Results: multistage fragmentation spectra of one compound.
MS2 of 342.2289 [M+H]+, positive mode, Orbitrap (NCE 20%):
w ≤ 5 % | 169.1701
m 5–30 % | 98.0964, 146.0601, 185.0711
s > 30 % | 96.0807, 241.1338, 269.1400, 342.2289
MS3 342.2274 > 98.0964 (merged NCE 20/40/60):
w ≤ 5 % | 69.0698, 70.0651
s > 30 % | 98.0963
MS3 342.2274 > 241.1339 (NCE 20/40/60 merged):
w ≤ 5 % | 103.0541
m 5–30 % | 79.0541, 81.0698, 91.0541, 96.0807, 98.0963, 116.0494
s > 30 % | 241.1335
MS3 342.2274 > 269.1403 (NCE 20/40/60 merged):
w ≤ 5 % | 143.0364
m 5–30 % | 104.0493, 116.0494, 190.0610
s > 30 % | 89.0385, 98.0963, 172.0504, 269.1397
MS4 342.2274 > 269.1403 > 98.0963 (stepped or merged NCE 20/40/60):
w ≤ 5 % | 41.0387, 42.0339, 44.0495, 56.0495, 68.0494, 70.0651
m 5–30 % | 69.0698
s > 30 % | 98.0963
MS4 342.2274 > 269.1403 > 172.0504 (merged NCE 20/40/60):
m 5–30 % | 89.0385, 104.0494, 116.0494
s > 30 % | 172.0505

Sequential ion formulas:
C19H28N5O+ -(C13H16N4O)-> C6H12N+
C19H28N5O+ -(C4H11N)-> C15H17N4O+ -(C9H5N3O)-> C6H12N+
C19H28N5O+ -(C4H11N)-> C15H17N4O+ -(C6H11N)-> C9H6N3O+
1. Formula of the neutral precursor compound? C19H27N5O
2. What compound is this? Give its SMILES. N1(C(=O)c2n[nH]nc2-c2ccccc2)CCC(CN(C)C(C)C)CC1
